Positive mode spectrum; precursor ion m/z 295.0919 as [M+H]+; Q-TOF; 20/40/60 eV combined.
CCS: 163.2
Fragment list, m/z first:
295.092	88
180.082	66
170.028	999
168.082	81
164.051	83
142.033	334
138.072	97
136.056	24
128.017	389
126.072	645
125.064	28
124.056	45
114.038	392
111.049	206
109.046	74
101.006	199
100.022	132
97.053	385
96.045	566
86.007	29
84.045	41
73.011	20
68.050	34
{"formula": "C14H15FN2O2S", "smiles": "c1(CSCC(=O)Nc2ccc(C)c(F)c2)cc(C)no1"}
